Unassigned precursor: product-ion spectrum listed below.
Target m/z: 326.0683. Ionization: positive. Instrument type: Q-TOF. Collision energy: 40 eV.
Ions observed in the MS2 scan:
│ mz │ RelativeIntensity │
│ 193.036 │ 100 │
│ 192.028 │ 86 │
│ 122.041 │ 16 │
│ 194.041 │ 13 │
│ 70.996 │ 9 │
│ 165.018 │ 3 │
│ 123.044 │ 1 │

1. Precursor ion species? [M+H]+
2. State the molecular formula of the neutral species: C15H16FNO2S2
3. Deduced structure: C1CCCC1S(=O)(=O)Cc1csc(-c2ccccc2F)n1
